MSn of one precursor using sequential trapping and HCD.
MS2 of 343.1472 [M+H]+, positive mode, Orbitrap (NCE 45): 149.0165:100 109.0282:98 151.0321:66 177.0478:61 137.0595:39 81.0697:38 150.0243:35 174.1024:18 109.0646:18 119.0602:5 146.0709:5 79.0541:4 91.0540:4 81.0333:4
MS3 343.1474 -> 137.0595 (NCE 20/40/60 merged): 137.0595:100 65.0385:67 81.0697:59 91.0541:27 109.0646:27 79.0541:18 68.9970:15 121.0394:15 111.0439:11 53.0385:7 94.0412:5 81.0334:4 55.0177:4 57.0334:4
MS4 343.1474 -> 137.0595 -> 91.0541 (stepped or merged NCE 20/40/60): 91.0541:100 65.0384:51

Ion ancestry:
C19H23N2O2S+ -(C11H14N2S)-> C8H9O2+ -(CH2O2)-> C7H7+
- Chemical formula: C19H22N2O2S
- Resolved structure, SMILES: CCC(C)Oc1ccc(OCCSc2nc3ccccc3[nH]2)cc1
